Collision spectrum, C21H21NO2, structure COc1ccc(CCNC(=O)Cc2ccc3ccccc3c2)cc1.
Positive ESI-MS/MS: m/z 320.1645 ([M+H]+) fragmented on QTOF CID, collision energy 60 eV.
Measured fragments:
m/z = 77.039, height = 82, ion = C6H5+ / m/z = 79.054, height = 77, ion = C6H7+ / m/z = 91.055, height = 34, ion = C7H7+ / m/z = 92.026, height = 2, ion = C6H4O+ / m/z = 94.042, height = 2, ion = C6H6O+ / m/z = 102.046, height = 3, ion = C8H6+ / m/z = 103.054, height = 90, ion = C8H7+ / m/z = 105.070, height = 100, ion = C8H9+ / m/z = 108.057, height = 3, ion = C7H8O+ / m/z = 115.055, height = 46, ion = C9H7+ / m/z = 119.050, height = 7, ion = C8H7O+ / m/z = 120.057, height = 36, ion = C8H8O+ / m/z = 135.081, height = 49, ion = C9H11O+ / m/z = 141.070, height = 97, ion = C11H9+
